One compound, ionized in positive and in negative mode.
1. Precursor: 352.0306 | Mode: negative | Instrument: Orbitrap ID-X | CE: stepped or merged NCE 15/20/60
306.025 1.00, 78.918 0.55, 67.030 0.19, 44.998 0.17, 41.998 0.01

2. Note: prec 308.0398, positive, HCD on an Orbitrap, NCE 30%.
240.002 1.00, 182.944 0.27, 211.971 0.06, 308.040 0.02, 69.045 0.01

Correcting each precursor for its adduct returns 307.0324 from 352.0306 as [M+HCOO]-; 307.0325 from 308.0398 as [M+H]+.
Q: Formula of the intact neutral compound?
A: C13H14BrN3O
Q: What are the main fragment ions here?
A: from the [M+HCOO]- precursor, 306.025 C13H13BrN3O-; 78.918 Br-; 67.030 C3H3N2-
Q: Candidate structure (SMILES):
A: c1c(Br)cccc1C(=O)NCCCn1ccnc1
